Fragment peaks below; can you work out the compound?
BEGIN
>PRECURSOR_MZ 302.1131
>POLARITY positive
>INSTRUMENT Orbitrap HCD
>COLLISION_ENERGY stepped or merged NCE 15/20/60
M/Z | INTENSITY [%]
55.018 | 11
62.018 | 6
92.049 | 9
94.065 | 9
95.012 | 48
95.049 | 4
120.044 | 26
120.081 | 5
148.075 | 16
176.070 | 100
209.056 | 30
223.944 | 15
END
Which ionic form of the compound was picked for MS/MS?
[M+H]+
Exact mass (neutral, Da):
301.1063
Which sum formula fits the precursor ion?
C15H16N3O4+
Major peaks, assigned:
209.056 C9H9N2O4+; 176.070 C10H10NO2+; 148.075 C9H10NO+; 120.044 C7H6NO+; 95.012 C5H3O2+; 94.065 C6H8N+; 92.049 C6H6N+; 55.018 C3H3O+
State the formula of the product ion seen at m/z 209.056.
C9H9N2O4+
What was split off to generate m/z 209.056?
C6H7N
Which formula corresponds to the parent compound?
C15H15N3O4
What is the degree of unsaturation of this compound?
10
Key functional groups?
amide; benzene ring; furan
Resolved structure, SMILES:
O=C(CCC(=O)NNC(=O)c1ccco1)Nc1ccccc1
Name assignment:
4-[2-(2-furoyl)hydrazino]-4-oxo-N-phenylbutanamide
